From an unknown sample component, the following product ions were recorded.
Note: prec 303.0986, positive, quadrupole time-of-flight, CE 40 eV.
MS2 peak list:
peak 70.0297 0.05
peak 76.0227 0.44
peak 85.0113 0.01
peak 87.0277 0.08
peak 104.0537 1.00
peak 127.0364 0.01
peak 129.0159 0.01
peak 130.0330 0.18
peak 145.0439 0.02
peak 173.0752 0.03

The [M+H]+ assignment implies a neutral mass of 303.0986 - 1.0073 = 302.0913 Da.
formula_candidates=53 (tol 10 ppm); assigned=C13H16F2N2O2S; error=+4.2 ppm; rdbe=6
Product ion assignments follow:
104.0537 C4H10NS+, loss of C9H7F2NO2
87.0277 C4H7S+, loss of C9H10F2N2O2
76.0227 C2H6NS+, loss of C11H11F2NO2
70.0297 C3H4NO+, loss of C10H13F2NOS
Possible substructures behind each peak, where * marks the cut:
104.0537 *N1CCSCC1
87.0277 *CCSCC*
70.0297 *CCNC(*)=O
Answer: N-[2-(2,4-difluorophenoxy)ethyl]thiomorpholine-4-carboxamide; C13H16F2N2O2S; O=C(NCCOc1ccc(F)cc1F)N1CCSCC1
